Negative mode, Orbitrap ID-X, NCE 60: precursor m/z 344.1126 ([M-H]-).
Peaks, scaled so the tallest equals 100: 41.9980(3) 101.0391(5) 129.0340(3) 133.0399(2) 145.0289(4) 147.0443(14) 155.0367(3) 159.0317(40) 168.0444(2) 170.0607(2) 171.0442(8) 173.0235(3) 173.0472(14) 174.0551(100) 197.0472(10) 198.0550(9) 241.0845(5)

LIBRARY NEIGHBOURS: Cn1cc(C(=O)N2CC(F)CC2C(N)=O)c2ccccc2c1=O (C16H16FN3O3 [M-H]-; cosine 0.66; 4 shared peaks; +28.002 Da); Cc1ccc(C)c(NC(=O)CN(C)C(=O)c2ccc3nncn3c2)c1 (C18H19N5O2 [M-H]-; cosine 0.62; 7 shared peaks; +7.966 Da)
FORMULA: C18H19NO6
FRAGMENTS: 198.0550 C12H8NO2-; 174.0551 C10H8NO2-; 171.0442 C11H7O2-; 159.0317 C9H5NO2-; 147.0443 C9H7O2-; 145.0289 C9H5O2-; 101.0391 C8H5-; 41.9980 CNO-
RDBE: 10
SMILES: CC1=C(C(=O)OCC2CCCO2)C2(O)C(=O)c3ccccc3C2(O)N1
